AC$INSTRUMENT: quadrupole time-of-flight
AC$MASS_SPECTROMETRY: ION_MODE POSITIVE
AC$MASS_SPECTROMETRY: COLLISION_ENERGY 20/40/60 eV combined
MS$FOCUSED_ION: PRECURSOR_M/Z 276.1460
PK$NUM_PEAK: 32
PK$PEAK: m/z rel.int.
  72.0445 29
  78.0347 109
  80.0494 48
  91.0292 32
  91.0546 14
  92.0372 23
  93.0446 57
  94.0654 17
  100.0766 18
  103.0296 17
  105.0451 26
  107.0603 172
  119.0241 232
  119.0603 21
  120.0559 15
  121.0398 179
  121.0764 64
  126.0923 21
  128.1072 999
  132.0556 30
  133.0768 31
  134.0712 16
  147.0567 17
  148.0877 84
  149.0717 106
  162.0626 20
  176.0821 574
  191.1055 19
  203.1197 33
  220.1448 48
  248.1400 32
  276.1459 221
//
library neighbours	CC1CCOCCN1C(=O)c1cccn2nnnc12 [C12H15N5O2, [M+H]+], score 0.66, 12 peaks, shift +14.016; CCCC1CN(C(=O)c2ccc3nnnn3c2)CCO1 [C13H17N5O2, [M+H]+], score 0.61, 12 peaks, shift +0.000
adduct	[M+H]+
neutral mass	275.1382
candidate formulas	C13H17N5O2 (+1.8 ppm), C10H18FN5O3 (-2.3 ppm), C10H21ClF3N3 (+4.0 ppm), C11H22N3O3P (-4.2 ppm), C8H17F4N5O (+6.5 ppm); 11 CHNOPSFCl formulas within 10 ppm
formula	C13H17N5O2
fragments	128.1072 C7H14NO+; 80.0494 C5H6N+; 78.0347 C5H4N+
rdbe	8
groups	amide, pyridine, morpholine
smiles	CCC1(C)CN(C(=O)c2ccc3nnnn3c2)CCO1
